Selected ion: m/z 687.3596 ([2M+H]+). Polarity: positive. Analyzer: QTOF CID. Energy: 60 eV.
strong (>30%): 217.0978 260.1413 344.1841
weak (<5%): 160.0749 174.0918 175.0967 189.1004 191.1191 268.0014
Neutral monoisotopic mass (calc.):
343.1757
Formula:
C16H21N7O2
Formula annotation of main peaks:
344.1841 C16H22N7O2+; 260.1413 C14H18N3O2+; 217.0978 C12H13N2O2+; 191.1191 C11H15N2O+; 189.1004 C11H13N2O+
Connectivity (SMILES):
CC(NC(=O)N1CC2CC(C1)c1cccc(=O)n1C2)c1nnnn1C
